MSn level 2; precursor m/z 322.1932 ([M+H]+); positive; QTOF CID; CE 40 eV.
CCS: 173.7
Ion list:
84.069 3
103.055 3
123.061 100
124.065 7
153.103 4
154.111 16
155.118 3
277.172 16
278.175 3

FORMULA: C17H24FN3O2
SMILES: Cc1cc(CN2CCN(C3(C(N)=O)CCOC3)CC2)ccc1F
